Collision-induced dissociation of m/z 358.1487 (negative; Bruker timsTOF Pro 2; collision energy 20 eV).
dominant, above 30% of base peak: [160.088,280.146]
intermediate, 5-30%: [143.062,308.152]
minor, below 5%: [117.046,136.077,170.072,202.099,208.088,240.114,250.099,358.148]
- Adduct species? [M-H]-
- Give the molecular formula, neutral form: C18H19F2N5O
- SMILES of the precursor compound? FC(F)n1c(C(C)NC(=O)CCC2(CCC#C)N=N2)nc2ccccc21
- What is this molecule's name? 3-[3-(but-3-yn-1-yl)-3H-diazirin-3-yl]-N-{1-[1-(difluoromethyl)-1H-1,3-benzodiazol-2-yl]ethyl}propanamide
